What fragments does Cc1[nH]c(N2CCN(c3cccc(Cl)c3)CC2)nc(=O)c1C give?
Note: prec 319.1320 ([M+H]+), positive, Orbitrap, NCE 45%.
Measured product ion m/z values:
abundant, 30-100% | 166.0975
less abundant, 5-30% | 192.1132	154.0417
low abundance, 0-5% | 119.0729	123.0552	98.0599	180.9843	180.0576	319.1324
